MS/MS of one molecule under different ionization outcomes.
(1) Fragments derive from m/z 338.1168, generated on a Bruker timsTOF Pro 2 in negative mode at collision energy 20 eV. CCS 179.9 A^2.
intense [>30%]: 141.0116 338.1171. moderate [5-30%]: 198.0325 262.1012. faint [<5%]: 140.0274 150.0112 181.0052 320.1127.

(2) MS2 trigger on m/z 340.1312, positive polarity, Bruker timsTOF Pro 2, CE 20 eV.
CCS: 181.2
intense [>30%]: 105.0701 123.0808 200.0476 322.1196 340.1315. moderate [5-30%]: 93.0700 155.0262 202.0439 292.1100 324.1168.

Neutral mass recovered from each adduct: 339.1241 from 338.1168 as [M-H]-; 339.1239 from 340.1312 as [M+H]+.
Identify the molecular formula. C17H22ClNO4. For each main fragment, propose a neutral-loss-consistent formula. from the [M-H]- precursor, 262.1012 C15H17ClNO-, 198.0325 C9H9ClNO2-, 141.0116 C7H6ClO-. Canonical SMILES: Cc1cc(Cl)ccc1OCC(=O)NC1CC(O)C12CCOCC2.
